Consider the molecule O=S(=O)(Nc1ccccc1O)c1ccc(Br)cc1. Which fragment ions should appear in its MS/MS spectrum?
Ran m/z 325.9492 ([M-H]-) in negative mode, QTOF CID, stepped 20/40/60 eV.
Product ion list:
tall [>30%]:
218.9126 [C6H4BrO2S-]
medium [5-30%]:
78.9191 [Br-]	154.9498 [C6H4Br-]	325.9494 [C12H9BrNO3S-]
short [<5%]:
170.9447
CCS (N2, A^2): 159.6
